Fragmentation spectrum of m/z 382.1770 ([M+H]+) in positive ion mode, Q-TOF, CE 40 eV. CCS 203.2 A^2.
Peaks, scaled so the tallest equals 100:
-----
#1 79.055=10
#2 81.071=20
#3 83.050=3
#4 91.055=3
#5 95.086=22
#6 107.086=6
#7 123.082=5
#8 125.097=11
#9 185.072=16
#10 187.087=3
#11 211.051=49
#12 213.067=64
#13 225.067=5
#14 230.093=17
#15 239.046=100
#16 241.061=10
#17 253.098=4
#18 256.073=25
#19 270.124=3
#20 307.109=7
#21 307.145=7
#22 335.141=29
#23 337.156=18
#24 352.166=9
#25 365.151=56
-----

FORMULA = C21H23N3O4
SMILES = NC(=O)c1cccc(Oc2ccc(NC(=O)C3(C4CC4)CCOCC3)cn2)c1
NAME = N-[6-(3-carbamoylphenoxy)pyridin-3-yl]-4-cyclopropyloxane-4-carboxamide
